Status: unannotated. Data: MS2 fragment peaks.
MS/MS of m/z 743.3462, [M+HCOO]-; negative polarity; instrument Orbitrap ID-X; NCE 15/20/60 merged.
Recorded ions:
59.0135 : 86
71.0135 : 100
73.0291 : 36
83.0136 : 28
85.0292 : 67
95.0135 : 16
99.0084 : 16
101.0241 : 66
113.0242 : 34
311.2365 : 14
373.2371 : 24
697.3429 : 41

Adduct [M+HCOO]- -> M = 743.3462 - 44.9982 = 698.3480 Da
Candidates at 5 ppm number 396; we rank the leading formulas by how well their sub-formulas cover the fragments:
C35H54O14 -4.8 ppm, 100%
C44H42N8O -0.2 ppm, 92%
C36H52F2O11 +0.3 ppm, 92%
C35H54O14 (-4.8 ppm, RDBE 9) gives the best fit to the product ions.
Key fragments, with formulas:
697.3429 C35H53O14-, loss of formic acid from the adduct (CH2O2)
373.2371 C23H33O4-, loss of C13H22O12
113.0242 C5H5O3-, loss of C31H50O13; hexuronic-acid or hexose ring fragment
101.0241 C4H5O3-, loss of C32H50O13
85.0292 C4H5O2-, loss of C32H50O14
83.0136 C4H3O2-, loss of C32H52O14
73.0291 C3H5O2-, loss of C33H50O14
71.0135 C3H3O2-, loss of C33H52O14
59.0135 C2H3O2-, loss of C34H52O14; acetate or sugar cross-ring ion
Putative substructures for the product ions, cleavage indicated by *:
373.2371 *OC1CCC2(C)C(CCC3C2CCC2(C)C(=C4COC(=O)C4)CCC32O)C1
101.0241 *C(O)C(O)C(*)CO
71.0135 *COC(=O)C*
Class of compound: Steroidal glycosides
All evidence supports C35H54O14 with the connectivity CC12CCC(OC3OC(CO)C(O)C(OC4OC(CO)C(O)C(O)C4O)C3O)CC1CCC1C2CCC2(C)C(=C3COC(=O)C3)CCC12O.
